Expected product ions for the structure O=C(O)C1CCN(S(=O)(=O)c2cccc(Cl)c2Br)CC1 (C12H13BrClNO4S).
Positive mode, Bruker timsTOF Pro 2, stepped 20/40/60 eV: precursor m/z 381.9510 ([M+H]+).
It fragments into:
intense, above 30% of base peak: 188.9109 [C6H3BrCl+] 254.8690 281.8985 [C7H6BrClNO2S+] 335.9492 337.9427 363.9405 [C12H12BrClNO3S+]. moderate, 5-30%: 82.0653 [C5H8N+] 84.0810 [C5H10N+] 220.9098 252.8735 283.9000 336.9468 339.9352.
